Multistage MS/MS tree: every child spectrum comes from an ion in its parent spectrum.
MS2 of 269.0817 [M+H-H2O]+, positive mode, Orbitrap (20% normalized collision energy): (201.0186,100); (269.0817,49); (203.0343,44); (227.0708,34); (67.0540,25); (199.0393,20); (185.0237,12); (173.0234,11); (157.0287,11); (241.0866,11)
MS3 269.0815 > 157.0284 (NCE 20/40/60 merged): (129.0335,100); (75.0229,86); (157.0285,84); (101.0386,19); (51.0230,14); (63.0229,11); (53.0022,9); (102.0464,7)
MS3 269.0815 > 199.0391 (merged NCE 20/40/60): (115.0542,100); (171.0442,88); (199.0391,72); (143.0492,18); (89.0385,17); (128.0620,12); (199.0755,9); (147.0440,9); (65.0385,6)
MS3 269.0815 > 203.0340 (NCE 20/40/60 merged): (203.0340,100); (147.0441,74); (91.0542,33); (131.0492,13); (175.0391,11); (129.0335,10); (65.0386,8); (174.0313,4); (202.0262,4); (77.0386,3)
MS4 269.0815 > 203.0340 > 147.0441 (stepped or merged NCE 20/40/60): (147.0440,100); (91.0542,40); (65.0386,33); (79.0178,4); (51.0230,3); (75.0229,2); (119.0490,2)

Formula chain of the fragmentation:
C16H13O4+ -(C6H8O2)-> C10H5O2+
C16H13O4+ -(C4H6O)-> C12H7O3+
C16H13O4+ -(C5H6)-> C11H7O4+ -(C2O2)-> C9H7O2+
Q: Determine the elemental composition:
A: C16H14O5
Q: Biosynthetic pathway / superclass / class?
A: Shikimates and Phenylpropanoids / Coumarins / Furocoumarins
Q: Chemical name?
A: Heraclenin
Q: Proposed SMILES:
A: CC1(C)OC1COc1c2occc2cc2ccc(=O)oc12
